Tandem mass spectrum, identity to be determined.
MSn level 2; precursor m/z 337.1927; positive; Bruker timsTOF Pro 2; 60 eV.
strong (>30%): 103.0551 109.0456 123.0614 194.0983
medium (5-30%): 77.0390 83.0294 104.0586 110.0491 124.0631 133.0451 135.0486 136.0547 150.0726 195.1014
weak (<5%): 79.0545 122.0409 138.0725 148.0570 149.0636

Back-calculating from [M+H]+, 337.1927 - 1.0073 yields a neutral mass of 336.1854 Da.
Neutral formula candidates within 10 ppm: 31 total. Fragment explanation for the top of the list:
C18H25FN2O3 +1.5 ppm, 74%
C12H26FN6O2P +4.6 ppm, 67%
C16H22F2N6 -5.9 ppm, 72%
C14H21FN8O +9.5 ppm, 72%
Fragments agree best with C18H25FN2O3, which has 7 rings plus double bonds and a +1.5 ppm error.
Top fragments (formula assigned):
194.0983 C11H13FNO+, loss of C7H13NO2
150.0726 C9H9FN+, loss of C9H17NO3
135.0486 C8H6FN+, loss of C10H20NO3
133.0451 C9H6F+, loss of C9H20N2O3
122.0409 C7H5FN+, loss of C11H21NO3
109.0456 C7H6F+, loss of C11H20N2O3; fluorobenzyl
77.0390 C6H5+, loss of C12H21FN2O3; phenyl
Substructure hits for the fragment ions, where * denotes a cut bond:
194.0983 *C(c1cccc(F)c1)N1CCOCC1
109.0456 *C(*)c1cccc(F)c1
77.0390 *c1cccc(*)c1
We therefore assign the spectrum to O=C(NCCC1CCCO1)C(c1cccc(F)c1)N1CCOCC1, a compound of formula C18H25FN2O3.
